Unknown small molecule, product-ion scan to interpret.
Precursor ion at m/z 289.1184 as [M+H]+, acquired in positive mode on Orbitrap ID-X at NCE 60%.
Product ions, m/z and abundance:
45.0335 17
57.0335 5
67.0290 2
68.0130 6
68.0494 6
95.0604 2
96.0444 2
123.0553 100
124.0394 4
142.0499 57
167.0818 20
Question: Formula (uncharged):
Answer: C15H16N2O4
Question: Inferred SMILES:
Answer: N1(C(=O)c2ncoc2CC)CCOc2cc(O)ccc2C1
